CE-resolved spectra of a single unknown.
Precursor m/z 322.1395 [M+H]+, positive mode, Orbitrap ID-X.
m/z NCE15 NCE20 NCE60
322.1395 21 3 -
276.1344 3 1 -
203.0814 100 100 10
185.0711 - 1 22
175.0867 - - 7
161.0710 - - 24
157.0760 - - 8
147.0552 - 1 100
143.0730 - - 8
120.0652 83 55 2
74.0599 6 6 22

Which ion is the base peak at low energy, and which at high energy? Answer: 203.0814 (C11H11N2O2+) and 147.0552 (C8H7N2O+), respectively.
Fragments: 203.0814 C11H11N2O2+, 185.0711 C11H9N2O+, 161.0710 C9H9N2O+, 147.0552 C8H7N2O+, 120.0652 C4H10NO3+, 74.0599 C3H8NO+
Formula: C15H19N3O5
Smiles: CC(O)(CNC(=O)CCCc1ccc2[nH]c(=O)[nH]c2c1)C(=O)O
